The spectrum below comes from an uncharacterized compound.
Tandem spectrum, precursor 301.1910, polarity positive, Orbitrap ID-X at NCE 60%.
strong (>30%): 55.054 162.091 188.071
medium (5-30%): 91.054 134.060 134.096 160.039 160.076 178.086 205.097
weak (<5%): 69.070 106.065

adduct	[M+H]+
formula	C18H24N2O2
name	N-CYCLOHEPTYL-1-ETHYL-2-OXO-2,3-DIHYDRO-1H-INDOLE-5-CARBOXAMIDE
smiles	CCN1C(=O)Cc2cc(C(=O)NC3CCCCCC3)ccc21
